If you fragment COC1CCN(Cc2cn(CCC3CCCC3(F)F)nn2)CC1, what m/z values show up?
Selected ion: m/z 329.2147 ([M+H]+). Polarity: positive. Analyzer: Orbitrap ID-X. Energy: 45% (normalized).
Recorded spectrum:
mz,intensity,formula
44.0495,27,C2H6N+
68.0494,21,C4H6N+
79.0541,9,C6H7+
84.0807,12,C5H10N+
85.0448,17,C5H6F+
85.0647,8,C5H9O+
91.0542,13,C7H7+
93.0698,27,C7H9+
96.0807,7,C6H10N+
106.0651,9,
113.0761,20,C7H10F+
120.0808,7,
126.0713,8,
128.1069,100,C7H14NO+
137.1074,13,
146.0776,12,
167.1180,8,
186.1090,7,
214.1404,7,
215.1357,7,
